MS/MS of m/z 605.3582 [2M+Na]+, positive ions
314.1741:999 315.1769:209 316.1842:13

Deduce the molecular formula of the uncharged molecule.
C17H25NO3
Calculated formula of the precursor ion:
C34H50N2NaO6+
Instrument:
Bruker timsTOF Pro 2
Which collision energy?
40 eV
CCS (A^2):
241.6
